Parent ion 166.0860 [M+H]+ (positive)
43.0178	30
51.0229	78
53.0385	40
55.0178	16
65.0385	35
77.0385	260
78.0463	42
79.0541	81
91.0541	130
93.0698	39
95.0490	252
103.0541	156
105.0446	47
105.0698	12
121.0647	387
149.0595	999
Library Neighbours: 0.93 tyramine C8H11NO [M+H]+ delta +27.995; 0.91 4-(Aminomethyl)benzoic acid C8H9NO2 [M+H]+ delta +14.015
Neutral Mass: 165.0790
Formula: C9H11NO2
Rdbe: 5
Smiles: Cc1ccc(C(=O)O)cc1CN
Instrument: Orbitrap ID-X, MSn scans merged into one pseudo-MS2
Collision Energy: stepped or merged NCE 15/20/40/60
